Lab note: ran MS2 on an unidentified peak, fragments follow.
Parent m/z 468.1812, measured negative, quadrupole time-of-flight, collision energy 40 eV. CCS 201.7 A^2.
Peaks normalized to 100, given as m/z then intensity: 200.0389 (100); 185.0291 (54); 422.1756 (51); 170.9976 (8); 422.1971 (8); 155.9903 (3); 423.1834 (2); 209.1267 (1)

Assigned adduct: [M+HCOO]-. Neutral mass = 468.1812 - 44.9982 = 423.1830 Da.
Taking C20H29N3O5S from the 127 candidates at 10 ppm (+0.5 ppm error, RDBE 8).
Assigned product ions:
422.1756 C20H28N3O5S-, loss of formic acid from the adduct (CH2O2)
200.0389 C8H10NO3S-, loss of C13H20N2O4
185.0291 C8H9O3S-, loss of C13H21N3O4
Compound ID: 1-(4-ethoxybenzenesulfonyl)-N-(4-methyl-2-oxopiperidin-3-yl)piperidine-4-carboxamide; molecular formula C20H29N3O5S; SMILES CCOc1ccc(S(=O)(=O)N2CCC(C(=O)NC3C(=O)NCCC3C)CC2)cc1
